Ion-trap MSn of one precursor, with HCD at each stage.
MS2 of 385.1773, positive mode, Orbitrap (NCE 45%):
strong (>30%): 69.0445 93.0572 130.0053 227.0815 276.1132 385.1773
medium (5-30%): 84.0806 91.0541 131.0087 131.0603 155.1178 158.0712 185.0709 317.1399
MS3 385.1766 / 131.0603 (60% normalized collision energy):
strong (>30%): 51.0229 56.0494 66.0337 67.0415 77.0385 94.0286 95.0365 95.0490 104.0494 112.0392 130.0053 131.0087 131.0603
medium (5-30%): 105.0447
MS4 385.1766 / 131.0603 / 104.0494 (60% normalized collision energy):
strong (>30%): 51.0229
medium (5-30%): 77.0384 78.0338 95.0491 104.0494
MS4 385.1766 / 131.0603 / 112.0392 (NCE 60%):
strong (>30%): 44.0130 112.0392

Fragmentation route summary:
C22H21N6O+, minus C14H14N4O gives C8H7N2+, minus CHN gives C7H6N+
{"adduct": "[M+H]+", "formula": "C22H20N6O", "smiles": "Cc1nc(Nc2ccc(NC(=O)Cc3ccccc3)cc2)cc(-n2ccnc2)n1"}
